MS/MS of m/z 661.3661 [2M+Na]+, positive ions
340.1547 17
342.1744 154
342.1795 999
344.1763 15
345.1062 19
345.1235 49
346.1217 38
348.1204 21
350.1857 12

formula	C17H25N3O3
fragments	342.1795 C17H25N3NaO3+
instrument	Bruker timsTOF Pro 2
collision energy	20 eV
ccs	248.2
